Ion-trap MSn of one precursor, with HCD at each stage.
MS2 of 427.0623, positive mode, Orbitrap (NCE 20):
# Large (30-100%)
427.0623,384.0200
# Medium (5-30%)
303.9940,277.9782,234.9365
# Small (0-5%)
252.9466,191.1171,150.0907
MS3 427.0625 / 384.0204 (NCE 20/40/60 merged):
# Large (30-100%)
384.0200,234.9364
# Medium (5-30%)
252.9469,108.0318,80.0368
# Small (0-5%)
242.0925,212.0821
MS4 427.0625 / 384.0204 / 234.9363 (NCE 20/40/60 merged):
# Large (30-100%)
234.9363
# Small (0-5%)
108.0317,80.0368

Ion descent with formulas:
C16H20IN4O2+, minus C2H5N gives C14H15IN3O2+, minus C9H11NO gives C5H4IN2O+
1. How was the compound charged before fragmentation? [M+H]+
2. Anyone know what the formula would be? C16H19IN4O2
3. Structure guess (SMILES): COc1ccccc1N1CCN(C(=O)c2c(I)cnn2C)CC1
